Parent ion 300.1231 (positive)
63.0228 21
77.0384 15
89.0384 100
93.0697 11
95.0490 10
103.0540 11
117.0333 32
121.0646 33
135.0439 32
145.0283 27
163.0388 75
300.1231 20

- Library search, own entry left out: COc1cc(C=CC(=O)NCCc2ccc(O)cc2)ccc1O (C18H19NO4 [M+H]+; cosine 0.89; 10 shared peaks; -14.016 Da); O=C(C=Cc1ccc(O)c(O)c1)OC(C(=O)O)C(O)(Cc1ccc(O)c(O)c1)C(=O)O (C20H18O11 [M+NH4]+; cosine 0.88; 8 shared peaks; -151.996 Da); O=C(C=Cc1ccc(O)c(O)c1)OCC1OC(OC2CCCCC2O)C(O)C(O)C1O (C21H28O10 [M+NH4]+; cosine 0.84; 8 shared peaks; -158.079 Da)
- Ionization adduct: [M+H]+
- Formula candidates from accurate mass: C17H17NO4 (+0.2 ppm), C9H21N3O6S (+2.4 ppm), C11H23Cl2N3O2 (-3.0 ppm); 17 CHNOPSFCl formulas within 5 ppm
- MolecularFormula: C17H17NO4
- Identify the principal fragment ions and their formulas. 163.0388 C9H7O3+; 135.0439 C8H7O2+; 121.0646 C8H9O+; 117.0333 C8H5O+; 89.0384 C7H5+
- Which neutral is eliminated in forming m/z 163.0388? C8H11NO
- Structure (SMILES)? O=C(C=Cc1ccc(O)c(O)c1)NCCc1ccc(O)cc1
- Molecule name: n-trans-caffeoyltyramine
- In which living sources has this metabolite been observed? Lycium chinense, Limoniastrum guyonianum, Ceratostigma willmottianum and 3 more
- Instrument: Orbitrap ID-X, MSn scans merged into one pseudo-MS2
- Which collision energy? NCE 20/30/40/60 merged
